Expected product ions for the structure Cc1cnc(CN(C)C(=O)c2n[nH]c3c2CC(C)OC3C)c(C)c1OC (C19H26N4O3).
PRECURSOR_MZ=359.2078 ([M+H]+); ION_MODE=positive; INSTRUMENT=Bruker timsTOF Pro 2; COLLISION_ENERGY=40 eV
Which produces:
mz 77.040 intens 74; mz 91.055 intens 48 (C7H7+); mz 93.071 intens 169; mz 120.081 intens 943 (C8H10N+); mz 135.056 intens 167 (C7H7N2O+);
mz 150.092 intens 1000 (C9H12NO+); mz 179.082 intens 320 (C9H11N2O2+); mz 181.134 intens 294 (C10H17N2O+); mz 192.113 intens 40 (C10H14N3O+); mz 284.140 intens 276 (C16H18N3O2+);
mz 328.167 intens 336 (C18H22N3O3+); mz 359.208 intens 35 (C19H27N4O3+)
CCS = 192.6
